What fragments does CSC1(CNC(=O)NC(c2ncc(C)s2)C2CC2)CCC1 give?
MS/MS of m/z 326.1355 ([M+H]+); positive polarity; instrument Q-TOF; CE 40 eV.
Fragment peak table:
112.0220,4
119.0736,2
137.0297,22
150.0375,36
152.0533,100
CCS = 180.7
